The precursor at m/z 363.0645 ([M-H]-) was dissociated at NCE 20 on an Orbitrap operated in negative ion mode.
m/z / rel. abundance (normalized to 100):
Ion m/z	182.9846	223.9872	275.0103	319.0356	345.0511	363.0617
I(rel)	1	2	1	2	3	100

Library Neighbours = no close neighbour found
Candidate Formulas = C18H17ClO6 (+1.1 ppm), C16H19ClF2O3S (+1.7 ppm), C19H13ClN4O2 (-2.5 ppm), C10H15ClFN8O2P (-2.9 ppm), C13H18Cl2N4O4 (+3.5 ppm); 76 CHNOPSFCl formulas within 5 ppm
Formula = C18H17ClO6
Class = Benzene and substituted derivatives / Benzoic acids and derivatives
Np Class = Polyketides; Macrolides; Zearalenones
Groups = lactone, ketone, phenol, benzene ring, aryl chloride, epoxide
Smiles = CC1CC2OC2C=CC=CC(=O)Cc2c(Cl)c(O)cc(O)c2C(=O)O1
Name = radicicol
